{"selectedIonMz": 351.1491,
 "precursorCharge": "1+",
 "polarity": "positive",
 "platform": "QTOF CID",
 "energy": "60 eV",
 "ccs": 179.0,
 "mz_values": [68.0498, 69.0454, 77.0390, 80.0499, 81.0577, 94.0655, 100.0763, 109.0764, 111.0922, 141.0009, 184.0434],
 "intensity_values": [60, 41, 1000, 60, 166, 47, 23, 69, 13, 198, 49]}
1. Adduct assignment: [M+H]+
2. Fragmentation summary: 184.0434 C8H10NO2S+, 141.0009 C6H5O2S+, 109.0764 C6H9N2+, 94.0655 C6H8N+, 81.0577 C5H7N+, 80.0499 C5H6N+, 77.0390 C6H5+, 68.0498 C4H6N+
3. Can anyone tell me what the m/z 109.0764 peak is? C6H9N2+
4. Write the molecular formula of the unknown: C16H22N4O3S
5. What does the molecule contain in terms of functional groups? methoxy; tertiary amine; sulfonamide; benzene ring; pyrrolidine; imidazole
6. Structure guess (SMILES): COC1CC(c2ncc[nH]2)N(CCNS(=O)(=O)c2ccccc2)C1
